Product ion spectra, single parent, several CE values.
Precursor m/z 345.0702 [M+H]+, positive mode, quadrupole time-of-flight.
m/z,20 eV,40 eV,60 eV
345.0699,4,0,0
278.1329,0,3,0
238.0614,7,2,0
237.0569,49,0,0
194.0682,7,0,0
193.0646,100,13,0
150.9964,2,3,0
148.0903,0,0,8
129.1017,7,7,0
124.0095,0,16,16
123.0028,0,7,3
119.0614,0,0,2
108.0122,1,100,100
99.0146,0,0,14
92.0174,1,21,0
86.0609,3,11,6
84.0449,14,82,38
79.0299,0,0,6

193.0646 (C6H13N2O3S+) is most intense at low collision energy but is overtaken by 108.0122 (C2H6NO2S+) at high collision energy.
- Key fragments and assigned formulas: 193.0646 C6H13N2O3S+; 124.0095 C5H4N2S+; 108.0122 C2H6NO2S+; 92.0174 C2H6NOS+; 86.0609 C4H8NO+; 84.0449 C4H6NO+
- Formula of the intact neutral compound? C12H16N4O4S2
- Predicted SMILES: CN(C)S(=O)(=O)N1CCOCC1c1nc(-c2cccs2)no1
